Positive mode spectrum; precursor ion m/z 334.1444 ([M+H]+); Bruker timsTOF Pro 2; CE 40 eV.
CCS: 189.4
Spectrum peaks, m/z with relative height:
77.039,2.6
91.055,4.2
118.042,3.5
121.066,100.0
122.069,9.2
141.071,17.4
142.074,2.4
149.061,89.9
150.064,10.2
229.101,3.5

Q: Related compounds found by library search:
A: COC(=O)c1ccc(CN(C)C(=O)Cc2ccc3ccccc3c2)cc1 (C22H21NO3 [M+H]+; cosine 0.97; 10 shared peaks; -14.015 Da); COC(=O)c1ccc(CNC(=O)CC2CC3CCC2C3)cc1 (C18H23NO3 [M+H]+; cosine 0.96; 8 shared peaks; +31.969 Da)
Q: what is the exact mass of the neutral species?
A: 333.1365
Q: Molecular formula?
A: C21H19NO3
Q: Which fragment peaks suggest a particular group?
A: 91.055 = benzyl/tropylium, 77.039 = phenyl
Q: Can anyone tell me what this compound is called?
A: methyl 4-{[2-(naphthalen-2-yl)acetamido]methyl}benzoate
Q: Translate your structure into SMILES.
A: COC(=O)c1ccc(CNC(=O)Cc2ccc3ccccc3c2)cc1
